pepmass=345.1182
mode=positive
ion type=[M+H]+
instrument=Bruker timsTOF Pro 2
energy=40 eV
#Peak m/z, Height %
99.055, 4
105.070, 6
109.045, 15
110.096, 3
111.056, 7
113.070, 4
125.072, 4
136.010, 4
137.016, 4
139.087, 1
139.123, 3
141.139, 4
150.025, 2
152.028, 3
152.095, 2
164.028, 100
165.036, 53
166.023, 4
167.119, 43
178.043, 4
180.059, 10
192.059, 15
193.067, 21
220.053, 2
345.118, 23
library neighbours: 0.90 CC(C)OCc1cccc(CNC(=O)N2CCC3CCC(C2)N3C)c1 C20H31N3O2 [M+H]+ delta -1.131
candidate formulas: C17H17FN4OS (+0.6 ppm), C14H21N2O6P (-8.1 ppm), C14H18ClF5N2 (+8.9 ppm); 81 CHNOPSFCl formulas within 10 ppm
formula: C17H17FN4OS
fragments: 192.059 C9H10N3S+; 180.059 C8H10N3S+; 164.028 C7H6N3S+; 111.056 C5H7N2O+; 109.045 C7H6F+
smiles: CCN(CC(=O)NCc1ccc(F)cc1)c1ncnc2ccsc12
